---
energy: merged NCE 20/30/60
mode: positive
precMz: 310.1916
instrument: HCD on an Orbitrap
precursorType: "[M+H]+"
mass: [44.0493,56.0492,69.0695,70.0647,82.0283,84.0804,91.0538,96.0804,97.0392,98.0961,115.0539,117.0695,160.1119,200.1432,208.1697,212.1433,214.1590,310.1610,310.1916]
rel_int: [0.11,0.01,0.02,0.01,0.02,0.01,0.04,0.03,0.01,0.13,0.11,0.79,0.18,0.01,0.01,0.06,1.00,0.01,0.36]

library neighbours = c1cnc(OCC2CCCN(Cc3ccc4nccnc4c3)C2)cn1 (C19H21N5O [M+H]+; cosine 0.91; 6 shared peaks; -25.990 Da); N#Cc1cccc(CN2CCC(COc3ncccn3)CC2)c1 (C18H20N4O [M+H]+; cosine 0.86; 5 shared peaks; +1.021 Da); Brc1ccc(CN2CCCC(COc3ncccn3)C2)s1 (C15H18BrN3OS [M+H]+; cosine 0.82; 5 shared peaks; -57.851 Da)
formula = C19H23N3O
precursor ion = C19H24N3O+
fragments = 214.1590 C15H20N+; 160.1119 C11H14N+; 117.0695 C9H9+; 98.0961 C6H12N+; 44.0493 C2H6N+
groups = tertiary amine, benzene ring, piperidine, pyrimidine
smiles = c1cnc(OCC2CCCN(C3Cc4ccccc4C3)C2)nc1
